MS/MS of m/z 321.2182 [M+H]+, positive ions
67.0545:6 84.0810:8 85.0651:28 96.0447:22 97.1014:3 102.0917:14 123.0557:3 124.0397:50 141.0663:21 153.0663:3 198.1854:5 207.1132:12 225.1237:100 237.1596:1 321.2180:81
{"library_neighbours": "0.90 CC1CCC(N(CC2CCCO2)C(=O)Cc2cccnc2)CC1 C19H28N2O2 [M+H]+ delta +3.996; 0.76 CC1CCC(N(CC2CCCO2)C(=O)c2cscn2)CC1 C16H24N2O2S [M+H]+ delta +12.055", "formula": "C18H28N2O3", "precursor_ion": "C18H29N2O3+", "fragments": "225.1237 C11H17N2O3+, 207.1132 C11H15N2O2+, 141.0663 C6H9N2O2+, 124.0397 C6H6NO2+, 102.0917 C5H12NO+, 96.0447 C5H6NO+, 85.0651 C5H9O+, 84.0810 C5H10N+", "rdbe": "6", "name": "2-(5-methyl-1,2-oxazol-3-yl)-N-(4-methylcyclohexyl)-N-[(oxolan-2-yl)methyl]acetamide", "smiles": "Cc1cc(CC(=O)N(CC2CCCO2)C2CCC(C)CC2)no1", "instrument": "Bruker timsTOF Pro 2", "collision_energy": "20/40/60 eV combined", "ccs": "177.3"}
